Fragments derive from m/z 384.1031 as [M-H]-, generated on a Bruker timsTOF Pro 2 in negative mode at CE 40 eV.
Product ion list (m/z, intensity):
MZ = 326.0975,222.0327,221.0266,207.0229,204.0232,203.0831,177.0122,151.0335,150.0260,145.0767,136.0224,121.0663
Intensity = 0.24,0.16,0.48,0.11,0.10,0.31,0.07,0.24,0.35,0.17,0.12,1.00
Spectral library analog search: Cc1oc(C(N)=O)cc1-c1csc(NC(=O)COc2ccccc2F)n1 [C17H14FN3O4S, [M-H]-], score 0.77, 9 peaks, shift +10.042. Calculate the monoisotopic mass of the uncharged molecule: 385.1096. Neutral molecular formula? C19H19N3O4S. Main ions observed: 326.0975 C17H16N3O2S-; 207.0229 C9H7N2O2S-; 204.0232 C9H6N3OS-; 177.0122 C8H5N2OS-; 151.0335 C7H7N2S-; 150.0260 C7H6N2S-; 136.0224 C7H6NS-; 121.0663 C8H9O-. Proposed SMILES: Cc1ccc(OCC(=O)Nc2nc(-c3cc(C(N)=O)oc3C)cs2)cc1C.
